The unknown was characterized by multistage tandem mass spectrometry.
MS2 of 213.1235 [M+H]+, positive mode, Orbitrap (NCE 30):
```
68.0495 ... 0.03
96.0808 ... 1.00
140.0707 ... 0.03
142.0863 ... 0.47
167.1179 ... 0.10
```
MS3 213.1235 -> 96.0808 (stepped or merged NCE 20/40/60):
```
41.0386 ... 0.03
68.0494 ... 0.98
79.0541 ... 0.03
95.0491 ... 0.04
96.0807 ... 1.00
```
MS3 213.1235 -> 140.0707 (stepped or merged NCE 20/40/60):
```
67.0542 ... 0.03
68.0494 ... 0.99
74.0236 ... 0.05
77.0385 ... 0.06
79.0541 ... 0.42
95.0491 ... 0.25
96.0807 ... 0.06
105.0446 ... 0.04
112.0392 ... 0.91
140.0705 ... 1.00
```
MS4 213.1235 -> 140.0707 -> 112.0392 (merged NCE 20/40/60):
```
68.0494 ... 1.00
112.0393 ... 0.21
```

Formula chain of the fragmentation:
C10H17N2O3+ -(C4H7NO3)-> C6H10N+
C10H17N2O3+ -(C3H7NO)-> C7H10NO2+ -(C2H4)-> C5H6NO2+
FORMULA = C10H16N2O3
SMILES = CCNC(=O)N1C2CCC(C2)C1C(=O)O
